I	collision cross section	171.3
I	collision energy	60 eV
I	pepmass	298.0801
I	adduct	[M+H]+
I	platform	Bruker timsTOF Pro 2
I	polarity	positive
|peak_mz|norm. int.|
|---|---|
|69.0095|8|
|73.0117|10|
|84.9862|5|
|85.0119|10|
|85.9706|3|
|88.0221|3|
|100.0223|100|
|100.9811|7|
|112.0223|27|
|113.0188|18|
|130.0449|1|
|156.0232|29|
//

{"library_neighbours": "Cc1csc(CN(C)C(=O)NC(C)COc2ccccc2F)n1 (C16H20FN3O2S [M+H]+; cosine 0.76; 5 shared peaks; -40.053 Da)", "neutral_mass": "297.0718", "formula": "C11H15N5OS2", "fragments": "156.0232 C5H6N3OS+, 112.0223 C5H6NS+, 100.0223 C4H6NS+, 84.9862 C2HN2S+, 69.0095 C2HN2O+", "smiles": "CCc1nnc(NC(=O)N(C)Cc2scnc2C)s1"}
